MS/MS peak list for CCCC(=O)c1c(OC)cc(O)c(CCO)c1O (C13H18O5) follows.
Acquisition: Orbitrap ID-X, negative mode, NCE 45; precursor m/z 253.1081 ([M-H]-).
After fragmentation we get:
109.066:73 138.032:96 150.032:305 159.082:87 165.056:404 166.027:541 177.019:101 178.027:442 191.108:72 192.079:220 205.050:999 207.066:88 208.074:473 219.066:141 220.074:400 235.097:802
